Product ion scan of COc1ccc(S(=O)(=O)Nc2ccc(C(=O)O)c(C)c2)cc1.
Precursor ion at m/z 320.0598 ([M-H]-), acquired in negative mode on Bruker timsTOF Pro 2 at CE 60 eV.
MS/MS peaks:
mz 197.084 | rel_int 19; mz 196.077 | rel_int 33; mz 195.070 | rel_int 5; mz 157.066 | rel_int 32; mz 156.996 | rel_int 17 | label C6H5O3S-; mz 156.058 | rel_int 10; mz 108.023 | rel_int 75; mz 106.067 | rel_int 16 | label C7H8N-; mz 105.058 | rel_int 30 | label C7H7N-; mz 104.050 | rel_int 8 | label C7H6N-; mz 93.035 | rel_int 15 | label C6H5O-; mz 92.027 | rel_int 100 | label C6H4O-
